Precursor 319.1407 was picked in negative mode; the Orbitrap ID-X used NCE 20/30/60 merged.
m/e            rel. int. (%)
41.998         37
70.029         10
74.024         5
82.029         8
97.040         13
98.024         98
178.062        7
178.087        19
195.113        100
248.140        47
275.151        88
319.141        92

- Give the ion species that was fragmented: [M-H]-
- What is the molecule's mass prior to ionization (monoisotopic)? 320.1485
- Provide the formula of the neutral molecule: C15H20N4O4
- What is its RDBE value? 8
- Propose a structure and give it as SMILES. O=C(O)Cn1cc(NC(=O)C2CC(=O)N(C3CCCC3)C2)cn1
